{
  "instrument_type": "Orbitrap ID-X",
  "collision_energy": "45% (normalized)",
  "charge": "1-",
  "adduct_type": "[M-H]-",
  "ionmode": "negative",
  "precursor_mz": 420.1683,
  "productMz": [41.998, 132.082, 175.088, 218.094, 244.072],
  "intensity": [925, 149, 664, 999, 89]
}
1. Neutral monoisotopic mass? 421.1750
2. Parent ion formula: C22H22N5O4-
3. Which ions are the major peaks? 218.094 C11H12N3O2-, 175.088 C10H11N2O-, 41.998 CNO-
4. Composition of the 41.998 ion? CNO-
5. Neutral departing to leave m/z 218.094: C11H10N2O2
6. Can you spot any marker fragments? 41.998 = cyanate
7. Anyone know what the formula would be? C22H23N5O4
8. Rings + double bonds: 14
9. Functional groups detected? lactam; imide; urea; benzene ring
10. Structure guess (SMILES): C1(=O)NC(=O)NC1(C)c1ccc(CNC(=O)Nc2ccc(N3CCCC3=O)cc2)cc1
